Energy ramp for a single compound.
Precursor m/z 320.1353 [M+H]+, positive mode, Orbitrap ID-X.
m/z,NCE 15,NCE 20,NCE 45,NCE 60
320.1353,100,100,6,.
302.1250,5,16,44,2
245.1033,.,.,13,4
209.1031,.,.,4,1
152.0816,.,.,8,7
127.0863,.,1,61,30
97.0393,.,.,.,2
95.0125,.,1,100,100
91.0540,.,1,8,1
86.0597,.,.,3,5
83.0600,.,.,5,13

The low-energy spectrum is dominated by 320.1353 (C14H18N5O4+), the high-energy spectrum by 95.0125 (C5H3O2+).
1. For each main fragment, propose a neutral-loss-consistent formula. 302.1250 C14H16N5O3+, 95.0125 C5H3O2+
2. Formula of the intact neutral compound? C14H17N5O4
3. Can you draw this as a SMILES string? COc1nc(CNC(=O)c2ccoc2)nc(N2CCOCC2)n1
